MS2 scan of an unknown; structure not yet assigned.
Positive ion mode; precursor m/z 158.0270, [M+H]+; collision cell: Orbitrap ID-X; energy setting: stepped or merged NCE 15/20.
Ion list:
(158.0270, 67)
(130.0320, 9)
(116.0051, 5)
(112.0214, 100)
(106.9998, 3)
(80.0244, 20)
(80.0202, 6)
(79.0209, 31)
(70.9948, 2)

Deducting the [M+H]+ adduct from the precursor gives 158.0270 - 1.0073 = 157.0197 Da.
Neutral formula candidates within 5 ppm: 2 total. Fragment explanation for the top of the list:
C6H7NO2S -0.2 ppm, 82%
C4HF2N5 -1.8 ppm, 14%
Checked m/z 112.0214 again - fits C5H6NS+ under C6H7NO2S, nothing fits under C4HF2N5.
The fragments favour C6H7NO2S (-0.2 ppm; RDBE 4).
So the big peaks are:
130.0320 C5H8NOS+, loss of carbon monoxide (CO)
112.0214 C5H6NS+, loss of formic acid (or H2O + CO) (CH2O2)
Which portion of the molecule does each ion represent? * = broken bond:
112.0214 *Cc1csc(C)n1
Match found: C6H7NO2S / Cc1nc(CC(=O)O)cs1
Some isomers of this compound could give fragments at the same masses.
